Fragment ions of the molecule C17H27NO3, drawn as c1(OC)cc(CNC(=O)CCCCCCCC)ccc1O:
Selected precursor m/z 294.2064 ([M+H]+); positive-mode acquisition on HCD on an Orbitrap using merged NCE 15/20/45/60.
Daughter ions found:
94.0415|12  100.0753|9  122.0366|24  137.0595|100  141.1270|4  294.2062|9
